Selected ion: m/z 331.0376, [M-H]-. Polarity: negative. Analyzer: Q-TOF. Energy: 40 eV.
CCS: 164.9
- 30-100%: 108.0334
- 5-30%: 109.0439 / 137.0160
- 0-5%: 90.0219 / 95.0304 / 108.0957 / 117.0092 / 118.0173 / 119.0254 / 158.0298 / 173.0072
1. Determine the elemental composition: C13H11F3N2O3S
2. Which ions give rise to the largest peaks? 137.0160 C6H2FN2O-; 119.0254 C6H3N2O-; 108.0334 C5H4N2O-
3. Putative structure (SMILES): c1(OC(F)F)cccnc1NS(=O)(=O)Cc1cccc(F)c1
